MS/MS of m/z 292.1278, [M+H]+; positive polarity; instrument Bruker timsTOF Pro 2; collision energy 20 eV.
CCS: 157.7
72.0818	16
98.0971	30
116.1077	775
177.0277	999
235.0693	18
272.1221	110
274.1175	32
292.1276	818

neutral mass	291.1195
candidate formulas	C12H16F3N3O2 (+3.6 ppm), C10H13N9O2 (+4.5 ppm), C14H17N3O4 (-4.7 ppm); 23 CHNOPSFCl formulas within 10 ppm
formula	C12H16F3N3O2
smiles	Cc1[nH]nc(C(F)(F)F)c1C(=O)N1CCCOC(C)C1
